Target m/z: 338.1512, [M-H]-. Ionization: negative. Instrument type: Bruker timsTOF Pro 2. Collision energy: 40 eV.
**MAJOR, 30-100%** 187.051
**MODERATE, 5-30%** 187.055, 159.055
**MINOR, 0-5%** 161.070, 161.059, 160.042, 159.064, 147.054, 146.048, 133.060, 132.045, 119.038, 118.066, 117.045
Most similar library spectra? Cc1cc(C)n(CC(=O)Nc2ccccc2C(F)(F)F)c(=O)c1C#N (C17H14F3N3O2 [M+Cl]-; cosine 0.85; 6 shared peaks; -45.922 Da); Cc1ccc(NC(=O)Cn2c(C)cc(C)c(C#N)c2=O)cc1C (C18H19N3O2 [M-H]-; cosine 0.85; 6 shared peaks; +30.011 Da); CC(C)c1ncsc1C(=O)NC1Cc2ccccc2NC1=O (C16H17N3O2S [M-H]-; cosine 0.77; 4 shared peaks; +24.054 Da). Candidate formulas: C19H21N3O3 (+0.5 ppm), C11H22F5N3O3 (+1.0 ppm), C13H22N7O2P (+3.6 ppm), C11H26ClN7OS (-6.9 ppm), C14H27FNO5P (-7.7 ppm); 45 CHNOPSFCl formulas within 10 ppm. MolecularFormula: C19H21N3O3. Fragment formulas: 187.051 C10H7N2O2-; 159.055 C9H7N2O-; 132.045 C8H6NO-; 118.066 C8H8N-; 117.045 C7H5N2-. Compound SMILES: CCCOc1ccccc1NC(=O)Cn1c(C)cc(C)c(C#N)c1=O.
